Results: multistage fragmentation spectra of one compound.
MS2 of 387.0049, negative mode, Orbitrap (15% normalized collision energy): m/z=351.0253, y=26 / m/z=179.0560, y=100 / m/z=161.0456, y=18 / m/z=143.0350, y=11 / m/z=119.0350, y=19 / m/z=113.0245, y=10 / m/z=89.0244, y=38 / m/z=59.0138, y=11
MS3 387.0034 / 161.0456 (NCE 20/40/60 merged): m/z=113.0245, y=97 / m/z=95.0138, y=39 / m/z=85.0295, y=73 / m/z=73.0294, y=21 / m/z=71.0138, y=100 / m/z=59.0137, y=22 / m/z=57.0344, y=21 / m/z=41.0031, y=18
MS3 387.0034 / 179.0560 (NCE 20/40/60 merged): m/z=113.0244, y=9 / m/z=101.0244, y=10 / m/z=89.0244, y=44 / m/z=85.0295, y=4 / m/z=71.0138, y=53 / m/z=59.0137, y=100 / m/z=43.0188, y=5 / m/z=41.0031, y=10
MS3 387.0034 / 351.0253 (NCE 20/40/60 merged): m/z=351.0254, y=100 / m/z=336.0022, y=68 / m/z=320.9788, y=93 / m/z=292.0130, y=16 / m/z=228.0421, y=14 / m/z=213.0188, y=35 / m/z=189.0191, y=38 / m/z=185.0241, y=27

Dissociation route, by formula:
C16H13Cl2O7-, minus ClH gives C16H12ClO7-
ADDUCT: [M+Cl]-
FORMULA: C16H13ClO7
CLASS: Phenylpropanoids and polyketides > Isocoumarins and derivatives
SMILES: COC1=C(Cl)C(C)(O)c2c(oc(=O)c3c(O)cc(OC)cc23)C1=O
NAME: (1R)-2-chloro-1,7-dihydroxy-3,9-dimethoxy-1-methylbenzo[c]chromene-4,6-dione
REPORTED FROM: Rhizopycnis vagum
